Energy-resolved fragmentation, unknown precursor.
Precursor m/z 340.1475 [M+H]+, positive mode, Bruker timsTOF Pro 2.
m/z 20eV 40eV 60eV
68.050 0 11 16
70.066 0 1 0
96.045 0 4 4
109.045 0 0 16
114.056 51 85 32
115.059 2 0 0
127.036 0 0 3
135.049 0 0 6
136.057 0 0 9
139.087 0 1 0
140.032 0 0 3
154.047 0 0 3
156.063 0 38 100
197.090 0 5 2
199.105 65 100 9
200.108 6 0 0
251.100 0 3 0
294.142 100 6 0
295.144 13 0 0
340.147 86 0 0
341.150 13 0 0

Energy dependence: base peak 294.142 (C15H18F2N3O+) at low CE -> 156.063 (C8H8F2N+) at high CE.
- Which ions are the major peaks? 294.142 C15H18F2N3O+, 199.105 C10H13F2N2+, 156.063 C8H8F2N+, 114.056 C5H8NO2+, 109.045 C7H6F+, 68.050 C4H6N+
- Chemical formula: C16H19F2N3O3
- Annotated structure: O=C(O)C1CCC(C(=O)N2CCN(c3cc(F)ccc3F)CC2)N1
